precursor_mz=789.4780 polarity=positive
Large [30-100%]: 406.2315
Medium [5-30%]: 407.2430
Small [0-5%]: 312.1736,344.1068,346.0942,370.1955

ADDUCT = [2M+Na]+
NEUTRAL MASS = 383.2434
FORMULA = C20H29N7O
INSTRUMENT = Bruker timsTOF Pro 2
COLLISION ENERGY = 20 eV
CCS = 273.6
